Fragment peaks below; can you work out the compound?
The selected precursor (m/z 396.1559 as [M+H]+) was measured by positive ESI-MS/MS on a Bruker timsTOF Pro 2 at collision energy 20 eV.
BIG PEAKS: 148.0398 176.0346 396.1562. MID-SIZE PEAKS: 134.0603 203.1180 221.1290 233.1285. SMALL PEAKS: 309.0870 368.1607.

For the [M+H]+ case the neutral comes to 396.1559 - 1.0073 = 395.1486 Da.
Mass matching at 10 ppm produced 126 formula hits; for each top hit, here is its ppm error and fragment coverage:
C14H21N9O3S -0.5 ppm, 100%
C21H21N3O5 +1.3 ppm, 100%
C19H26NO6P -2.9 ppm, 100%
Parsimony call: C21H21N3O5 (+1.3 ppm, RDBE 13) beats C14H21N9O3S, which covers the fragments equally but needs more heteroatom kinds.
Diagnostic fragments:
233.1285 C13H17N2O2+, loss of C8H5NO3
221.1290 C12H17N2O2+, loss of C9H5NO3
176.0346 C9H6NO3+, loss of C12H16N2O2
148.0398 C8H6NO2+, loss of C13H16N2O3
134.0603 C8H8NO+, loss of C13H14N2O4
Assign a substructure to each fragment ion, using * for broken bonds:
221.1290 *N1CC(C(=O)NCCC)Oc2ccccc21
176.0346 *C(=O)Cn1c(=O)oc2ccccc21
148.0398 *Cn1c(=O)oc2ccccc21
134.0603 *C1CN(*)c2ccccc2O1
Candidate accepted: CCCNC(=O)C1CN(C(=O)Cn2c(=O)oc3ccccc32)c2ccccc2O1, C21H21N3O5.
Stereoisomers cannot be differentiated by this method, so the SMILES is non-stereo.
